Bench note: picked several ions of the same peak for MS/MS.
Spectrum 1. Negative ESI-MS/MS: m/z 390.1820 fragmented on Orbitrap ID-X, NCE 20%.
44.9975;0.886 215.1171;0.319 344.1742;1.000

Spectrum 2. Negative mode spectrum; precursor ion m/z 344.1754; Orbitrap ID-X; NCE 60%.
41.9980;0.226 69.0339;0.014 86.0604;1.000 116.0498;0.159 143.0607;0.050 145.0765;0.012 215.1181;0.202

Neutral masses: 345.1838 from 390.1820 as [M+HCOO]-; 345.1827 from 344.1754 as [M-H]-.
Write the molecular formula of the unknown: C22H23N3O. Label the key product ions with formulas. from the [M-H]- precursor, 215.1181 C13H15N2O-, 143.0607 C9H7N2-, 116.0498 C8H6N-, 86.0604 C4H8NO-, 41.9980 CNO-. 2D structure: CCCC(=O)N(Cc1cccc2[nH]ccc12)Cc1cccc2[nH]ccc12. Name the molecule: N,N-bis(1H-indol-4-ylmethyl)butanamide.
